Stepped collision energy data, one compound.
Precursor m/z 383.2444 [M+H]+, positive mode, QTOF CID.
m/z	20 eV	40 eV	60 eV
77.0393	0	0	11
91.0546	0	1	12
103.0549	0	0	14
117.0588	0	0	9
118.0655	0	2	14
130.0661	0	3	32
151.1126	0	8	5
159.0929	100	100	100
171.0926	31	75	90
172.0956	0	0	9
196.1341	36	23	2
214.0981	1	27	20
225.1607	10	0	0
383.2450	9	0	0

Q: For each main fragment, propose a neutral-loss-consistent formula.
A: 214.0981 C12H12N3O+, 196.1341 C11H18NO2+, 171.0926 C11H11N2+, 159.0929 C10H11N2+, 118.0655 C8H8N+, 91.0546 C7H7+, 77.0393 C6H5+
Q: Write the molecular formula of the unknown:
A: C22H30N4O2
Q: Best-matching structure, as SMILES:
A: Cc1nn(-c2ccccc2)cc1CNC(=O)N1CCCC(C2CCCCO2)C1
